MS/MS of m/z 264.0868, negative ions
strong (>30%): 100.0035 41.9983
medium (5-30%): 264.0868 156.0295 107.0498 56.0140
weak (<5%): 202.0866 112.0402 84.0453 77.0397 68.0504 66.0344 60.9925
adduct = [M-H]-
candidate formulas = C7H16N5O4P (+0.3 ppm), C8H15F4NO4 (+1.3 ppm), C14H16FNOS (+1.6 ppm), C11H17F2NO2S (-2.8 ppm), C13H15NO5 (-3.6 ppm); 7 CHNOPSFCl formulas within 5 ppm
formula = C13H15NO5
precursor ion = C13H14NO5-
fragments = 156.0295 C6H6NO4-; 107.0498 C7H7O-; 100.0035 C3H2NO3-; 56.0140 C2H2NO-; 41.9983 CNO-
diagnostic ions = 41.9983 = cyanate
groups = carboxylic acid, alcohol, carbamate, benzene ring, pyrrolidine
name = 1-Cbz-3-hydroxy-pyrrolidine-2-carboxylic acid
smiles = O=C(O)C1C(O)CCN1C(=O)OCc1ccccc1
instrument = Orbitrap ID-X, MSn scans merged into one pseudo-MS2
collision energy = NCE 20/30/40/60 merged
